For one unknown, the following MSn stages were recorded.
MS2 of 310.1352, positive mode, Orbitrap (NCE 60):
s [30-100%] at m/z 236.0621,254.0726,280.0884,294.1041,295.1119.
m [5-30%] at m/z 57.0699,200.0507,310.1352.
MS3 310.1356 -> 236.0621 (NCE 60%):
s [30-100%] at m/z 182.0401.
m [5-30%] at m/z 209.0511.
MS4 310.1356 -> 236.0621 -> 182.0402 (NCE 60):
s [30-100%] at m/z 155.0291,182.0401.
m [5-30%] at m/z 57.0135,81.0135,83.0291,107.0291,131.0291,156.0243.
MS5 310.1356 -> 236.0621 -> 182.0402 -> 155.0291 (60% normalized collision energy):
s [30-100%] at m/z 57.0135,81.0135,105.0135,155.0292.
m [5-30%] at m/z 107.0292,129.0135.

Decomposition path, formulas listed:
C18H17FN3O+ -(C4H10O)-> C14H7FN3+ -(C2H2N2)-> C12H5FN+ -(CHN)-> C11H4F+
Question: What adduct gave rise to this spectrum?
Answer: [M+H]+
Question: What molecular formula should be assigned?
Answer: C18H16FN3O
Question: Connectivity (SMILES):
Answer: c1c(F)ccc2c1c1c(=O)[nH]ccc1c1nc(C(C)(C)C)[nH]c21
Question: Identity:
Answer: Pyridone 6
